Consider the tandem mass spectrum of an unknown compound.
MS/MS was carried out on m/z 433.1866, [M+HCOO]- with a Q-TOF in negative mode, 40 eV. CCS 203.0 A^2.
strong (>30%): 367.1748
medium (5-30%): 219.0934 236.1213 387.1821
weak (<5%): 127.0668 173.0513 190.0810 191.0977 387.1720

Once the [M+HCOO]- adduct is accounted for, M = 433.1866 - 44.9982 = 388.1884 Da.
Of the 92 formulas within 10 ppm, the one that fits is C18H24F4N4O (-0.6 ppm, RDBE 7).
Subformula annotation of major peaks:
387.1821 C18H23F4N4O-, loss of formic acid from the adduct (CH2O2)
367.1748 C18H22F3N4O-, loss of CH3FO2
219.0934 C12H12FN2O-, loss of C7H13F3N2O2
191.0977 C11H12FN2-, loss of C8H13F3N2O3
127.0668 C6H8FN2-, loss of C13H17F3N2O3
Parts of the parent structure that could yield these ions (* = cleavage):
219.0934 *C(=O)NCC1CCN(c2ccc(F)cc2)C1
191.0977 *NCC1CCN(c2ccc(F)cc2)C1
Record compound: 3-{[1-(4-fluorophenyl)pyrrolidin-3-yl]methyl}-1-[1-(2,2,2-trifluoroethyl)pyrrolidin-3-yl]urea [C18H24F4N4O] C(N1CCC(NC(=O)NCC2CCN(c3ccc(F)cc3)C2)C1)C(F)(F)F
